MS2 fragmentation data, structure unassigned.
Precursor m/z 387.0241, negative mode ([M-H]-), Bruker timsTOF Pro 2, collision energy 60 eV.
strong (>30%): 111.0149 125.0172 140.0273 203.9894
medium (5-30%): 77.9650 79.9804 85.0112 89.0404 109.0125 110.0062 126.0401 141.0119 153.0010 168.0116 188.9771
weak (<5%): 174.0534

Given [M-H]-, one obtains M = 387.0241 + 1.0073 = 388.0314 Da.
Of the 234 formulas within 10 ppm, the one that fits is C15H17ClN2O4S2 (-1.2 ppm, RDBE 8).
Peak-by-peak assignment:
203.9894 C7H7ClNO2S-, loss of C8H9NO2S
168.0116 C7H6NO2S-, loss of C8H10ClNO2S
153.0010 C7H5O2S-, loss of C8H11ClN2O2S
111.0149 C5H5NS-, loss of C10H11ClNO4S
110.0062 C5H4NS-, loss of C10H12ClNO4S
Fragment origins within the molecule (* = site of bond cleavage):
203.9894 *NS(=O)(=O)c1cc(*)c(Cl)c(C)c1
111.0149 *c1sc(C)nc1C
110.0062 *c1sc(C)nc1C
Annotated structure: 2-chloro-5-{[2-(2,4-dimethyl-1,3-thiazol-5-yl)ethyl]sulfamoyl}-3-methylbenzoic acid (C15H17ClN2O4S2), Cc1nc(C)c(CCNS(=O)(=O)c2cc(C)c(Cl)c(C(=O)O)c2)s1
